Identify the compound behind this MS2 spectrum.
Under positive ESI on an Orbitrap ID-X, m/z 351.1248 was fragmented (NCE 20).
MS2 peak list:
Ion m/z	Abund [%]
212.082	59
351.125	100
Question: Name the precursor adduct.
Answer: [M+H]+
Question: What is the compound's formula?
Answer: C19H15FN4O2
Question: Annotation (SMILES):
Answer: Cc1nnc(-c2ccc3ccn(CC(=O)Nc4ccccc4F)c3c2)o1
